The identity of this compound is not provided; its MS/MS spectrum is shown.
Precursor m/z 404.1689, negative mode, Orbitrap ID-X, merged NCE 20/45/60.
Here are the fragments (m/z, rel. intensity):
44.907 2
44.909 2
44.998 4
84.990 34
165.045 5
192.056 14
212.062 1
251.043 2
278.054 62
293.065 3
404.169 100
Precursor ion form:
[M-H]-
Mass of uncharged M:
405.1776
Precursor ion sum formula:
C20H21F3N5O-
Empirical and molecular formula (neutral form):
C20H22F3N5O
Total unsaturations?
11
Assign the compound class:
Imidazoles
Structure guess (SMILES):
CN1CCC(CNc2ccc3ncc(-c4cccc(OC(F)(F)F)c4)n3n2)CC1
